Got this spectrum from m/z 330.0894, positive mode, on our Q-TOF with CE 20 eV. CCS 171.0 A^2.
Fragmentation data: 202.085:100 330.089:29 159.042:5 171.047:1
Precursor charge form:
[M+H]+
Formulas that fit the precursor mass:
C11H15F4N3O2S (0.0 ppm), C11H22Cl2N3O2P (-1.7 ppm), C14H14F3N3OS (+3.5 ppm), C11H21ClFN3OS2 (+6.9 ppm), C12H14F2N5O2P (-9.7 ppm); 73 CHNOPSFCl formulas within 10 ppm
Which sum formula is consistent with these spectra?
C14H14F3N3OS
SMILES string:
c1csc(NC(=O)CN(C)Cc2ccc(C(F)(F)F)cc2)n1
